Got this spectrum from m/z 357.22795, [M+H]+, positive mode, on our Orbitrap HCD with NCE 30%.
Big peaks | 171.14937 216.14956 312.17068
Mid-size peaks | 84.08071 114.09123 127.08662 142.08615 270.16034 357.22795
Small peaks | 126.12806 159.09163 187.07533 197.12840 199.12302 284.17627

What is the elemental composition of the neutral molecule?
C20H28N4O2
Structure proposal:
CCNC(=O)CCCC(=O)N1CCCC(c2nc3ccc(C)cc3[nH]2)C1
